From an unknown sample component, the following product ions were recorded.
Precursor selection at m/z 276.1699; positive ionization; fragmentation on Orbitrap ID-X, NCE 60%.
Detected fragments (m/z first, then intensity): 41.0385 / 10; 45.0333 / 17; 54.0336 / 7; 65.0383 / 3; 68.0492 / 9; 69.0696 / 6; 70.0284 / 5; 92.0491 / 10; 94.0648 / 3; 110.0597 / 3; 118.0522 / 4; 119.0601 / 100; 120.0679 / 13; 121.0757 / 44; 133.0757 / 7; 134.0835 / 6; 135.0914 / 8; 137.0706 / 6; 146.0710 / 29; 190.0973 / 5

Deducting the [M+H]+ adduct from the precursor gives 276.1699 - 1.0073 = 275.1626 Da.
Of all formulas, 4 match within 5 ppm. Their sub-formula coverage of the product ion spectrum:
C10H22ClN7 +0.4 ppm, 14%
C15H21N3O2 -2.7 ppm, 100%
C8H18FN9O +2.9 ppm, 52%
On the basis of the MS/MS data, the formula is C15H21N3O2 (-2.7 ppm; 7 rings and double bonds).
Fragment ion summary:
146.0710 C8H8N3+, loss of C7H14O2
121.0757 C7H9N2+, loss of C8H13NO2
120.0679 C7H8N2+, loss of C8H14NO2
119.0601 C7H7N2+, loss of C8H15NO2
92.0491 C6H6N+, loss of C9H16N2O2
68.0492 C4H6N+, loss of C11H16N2O2
54.0336 C3H4N+, loss of C12H18N2O2
45.0333 C2H5O+, loss of C13H17N3O
41.0385 C3H5+, loss of C12H17N3O2
Substructures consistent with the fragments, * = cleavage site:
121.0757 *c1ccnc(C2CC2)n1
120.0679 *c1ccnc(C2CC2)n1
119.0601 *c1ccnc(C2CC2)n1
In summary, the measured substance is N1(C(=O)c2ccnc(C3CC3)n2)CCOCC1(C)CC, of composition C15H21N3O2.
